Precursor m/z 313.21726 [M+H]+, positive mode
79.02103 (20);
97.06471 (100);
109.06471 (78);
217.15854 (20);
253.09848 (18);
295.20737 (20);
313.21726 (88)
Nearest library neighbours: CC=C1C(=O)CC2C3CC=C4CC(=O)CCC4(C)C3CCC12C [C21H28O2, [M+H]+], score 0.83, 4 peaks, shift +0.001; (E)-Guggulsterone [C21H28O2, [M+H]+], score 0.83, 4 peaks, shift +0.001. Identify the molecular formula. C21H28O2. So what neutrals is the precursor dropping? H2O (water) to 295.20737. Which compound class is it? Oxosteroids. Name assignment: 16-Dehydroprogesterone. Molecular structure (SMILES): CC(=O)C1=CCC2C3CCC4=CC(=O)CCC4(C)C3CCC12C. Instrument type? Orbitrap ID-X. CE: NCE 20%.
